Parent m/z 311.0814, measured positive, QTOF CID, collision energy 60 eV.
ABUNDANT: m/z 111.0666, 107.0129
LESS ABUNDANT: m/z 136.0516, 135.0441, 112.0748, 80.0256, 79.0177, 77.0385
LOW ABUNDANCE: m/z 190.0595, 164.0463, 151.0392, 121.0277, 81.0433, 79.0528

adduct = [M+H]+
formula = C12H14N4O4S
fragments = 135.0441 C8H7O2+, 111.0666 C4H7N4+, 107.0129 C6H3O2+, 80.0256 C3H2N3+, 79.0177 C5H3O+
groups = sulfonamide, benzene ring
smiles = N(c1nc(CC)n[nH]1)S(=O)(=O)c1ccc2c(c1)OCCO2
name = N-(3-ethyl-1H-1,2,4-triazol-5-yl)-2,3-dihydro-1,4-benzodioxine-6-sulfonamide
